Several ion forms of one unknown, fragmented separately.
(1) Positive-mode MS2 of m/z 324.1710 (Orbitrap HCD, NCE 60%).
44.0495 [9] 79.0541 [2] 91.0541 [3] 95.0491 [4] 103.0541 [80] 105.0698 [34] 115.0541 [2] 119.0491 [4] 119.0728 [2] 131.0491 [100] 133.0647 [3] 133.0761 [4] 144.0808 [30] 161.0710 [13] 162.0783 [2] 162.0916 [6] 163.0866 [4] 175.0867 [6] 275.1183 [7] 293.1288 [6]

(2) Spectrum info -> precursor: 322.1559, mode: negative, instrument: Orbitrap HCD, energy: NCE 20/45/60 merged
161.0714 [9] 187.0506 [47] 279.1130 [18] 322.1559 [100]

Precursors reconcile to 323.1637 from 324.1710 as [M+H]+, 323.1632 from 322.1559 as [M-H]-.
Neutral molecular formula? C19H21N3O2. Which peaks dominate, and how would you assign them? from the [M+H]+ precursor, 161.0710 C9H9N2O+; 144.0808 C10H10N+; 131.0491 C9H7O+; 105.0698 C8H9+; 103.0541 C8H7+. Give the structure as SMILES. CNCCc1ccccc1C(=O)Nc1ccc2c(c1)CCC(=O)N2.
